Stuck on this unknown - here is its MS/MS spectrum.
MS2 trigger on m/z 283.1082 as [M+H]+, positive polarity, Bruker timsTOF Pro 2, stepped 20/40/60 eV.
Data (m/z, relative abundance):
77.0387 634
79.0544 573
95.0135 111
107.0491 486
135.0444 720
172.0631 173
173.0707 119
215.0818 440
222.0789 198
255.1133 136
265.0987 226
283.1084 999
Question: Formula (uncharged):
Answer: C16H14N2O3
Question: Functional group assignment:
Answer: methoxy, benzene ring, furan
Question: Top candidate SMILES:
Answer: COc1ccc(-c2noc(C3CC3c3ccco3)n2)cc1
Question: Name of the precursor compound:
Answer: 5-[2-(furan-2-yl)cyclopropyl]-3-(4-methoxyphenyl)-1,2,4-oxadiazole
